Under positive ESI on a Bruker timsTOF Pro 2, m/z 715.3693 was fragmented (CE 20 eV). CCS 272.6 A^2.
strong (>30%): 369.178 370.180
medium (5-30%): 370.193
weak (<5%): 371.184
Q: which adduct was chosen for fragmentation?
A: [2M+Na]+
Q: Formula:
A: C19H26N2O4
Q: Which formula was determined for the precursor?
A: C38H52N4NaO8+
Q: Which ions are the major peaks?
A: 369.178 C19H26N2NaO4+
